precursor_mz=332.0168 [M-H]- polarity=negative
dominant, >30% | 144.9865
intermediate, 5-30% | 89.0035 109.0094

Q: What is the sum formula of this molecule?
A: C13H13ClFNO4S
Q: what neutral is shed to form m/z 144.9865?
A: C7H9NO3S
Q: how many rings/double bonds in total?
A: 7
Q: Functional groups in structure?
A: carboxylic acid; amide; thioether; benzene ring; aryl fluoride; aryl chloride
Q: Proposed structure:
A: O=C(COc1ccc(F)cc1Cl)NC1(C(=O)O)CCSC1
Q: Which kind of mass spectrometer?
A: Bruker timsTOF Pro 2
Q: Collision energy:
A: 60 eV
Q: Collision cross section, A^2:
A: 172.4
